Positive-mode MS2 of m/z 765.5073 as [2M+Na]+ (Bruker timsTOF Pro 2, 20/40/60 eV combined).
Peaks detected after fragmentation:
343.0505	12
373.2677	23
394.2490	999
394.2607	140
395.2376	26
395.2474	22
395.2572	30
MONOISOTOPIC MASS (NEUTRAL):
371.2573
Suggest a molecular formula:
C22H33N3O2
